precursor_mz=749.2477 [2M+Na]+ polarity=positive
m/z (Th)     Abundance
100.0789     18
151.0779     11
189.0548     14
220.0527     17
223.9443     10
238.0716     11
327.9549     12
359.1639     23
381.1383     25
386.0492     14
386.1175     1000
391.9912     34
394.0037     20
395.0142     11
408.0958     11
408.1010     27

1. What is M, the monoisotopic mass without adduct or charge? 363.1282
2. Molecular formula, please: C19H19F2NO4
3. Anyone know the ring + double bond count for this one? 10
4. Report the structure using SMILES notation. COc1ccc(CC(=O)N(CCC(=O)O)Cc2cccc(F)c2F)cc1
5. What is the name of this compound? 3-{N-[(2,3-difluorophenyl)methyl]-2-(4-methoxyphenyl)acetamido}propanoic acid
6. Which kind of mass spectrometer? Bruker timsTOF Pro 2
7. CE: 40 eV
8. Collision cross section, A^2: 256.9
